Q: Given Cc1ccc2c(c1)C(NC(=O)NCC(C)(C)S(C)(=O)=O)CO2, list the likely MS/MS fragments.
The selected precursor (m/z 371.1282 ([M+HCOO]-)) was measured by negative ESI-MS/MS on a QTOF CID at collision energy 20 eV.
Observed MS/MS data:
78.9863	21	CH3O2S-
148.0765	31	C9H10NO-
282.1173	39	C14H20NO3S-
325.1231	100	C15H21N2O4S-
